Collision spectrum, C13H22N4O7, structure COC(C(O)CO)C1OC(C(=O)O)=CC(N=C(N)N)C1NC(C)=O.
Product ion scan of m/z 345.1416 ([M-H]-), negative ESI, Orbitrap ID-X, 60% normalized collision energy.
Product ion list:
58.0293|100%,
110.0606|99%,
41.9981|88%,
120.0449|78%,
94.0293|71%,
108.0449|70%,
98.0606|59%,
41.0141|58%,
82.0292|56%,
70.0293|55%,
94.0405|53%,
124.0399|46%
